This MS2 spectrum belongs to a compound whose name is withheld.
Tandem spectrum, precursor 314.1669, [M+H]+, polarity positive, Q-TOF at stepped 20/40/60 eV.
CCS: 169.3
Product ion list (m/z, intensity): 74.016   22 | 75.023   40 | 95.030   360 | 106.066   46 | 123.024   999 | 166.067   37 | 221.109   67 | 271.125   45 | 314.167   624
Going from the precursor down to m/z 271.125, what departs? C2H5N. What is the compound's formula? C18H20FN3O. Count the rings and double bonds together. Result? 10. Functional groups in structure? amide, tertiary amine, benzene ring, pyridine, piperazine, aryl fluoride. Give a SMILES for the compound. C1CN(C(=O)c2ccc(F)cc2)CCN1CCc1cccnc1. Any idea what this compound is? 1-(4-fluorobenzoyl)-4-[2-(pyridin-3-yl)ethyl]piperazine.
